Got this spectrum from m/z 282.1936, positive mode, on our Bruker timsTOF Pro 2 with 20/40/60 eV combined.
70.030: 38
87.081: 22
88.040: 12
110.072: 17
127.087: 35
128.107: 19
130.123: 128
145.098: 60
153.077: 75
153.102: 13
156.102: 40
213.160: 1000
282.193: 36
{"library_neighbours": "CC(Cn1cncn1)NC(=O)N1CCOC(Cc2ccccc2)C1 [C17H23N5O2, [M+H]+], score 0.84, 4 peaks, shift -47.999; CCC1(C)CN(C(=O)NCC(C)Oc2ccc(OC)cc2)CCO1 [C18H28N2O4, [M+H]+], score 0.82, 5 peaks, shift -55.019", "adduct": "[M+H]+", "candidate_formulas": "C10H24FN5O3 (0.0 ppm), C13H23N5O2 (+4.1 ppm), C10H27N5O2S (-7.9 ppm), C8H21F2N9 (-8.8 ppm), C12H27NO6 (+8.8 ppm); 8 CHNOPSFCl formulas within 10 ppm", "formula": "C13H23N5O2", "groups": "urea; morpholine", "smiles": "CCC1(C)CN(C(=O)NC(C)Cn2cncn2)CCO1", "name": "2-ethyl-2-methyl-N-[1-(1H-1,2,4-triazol-1-yl)propan-2-yl]morpholine-4-carboxamide"}
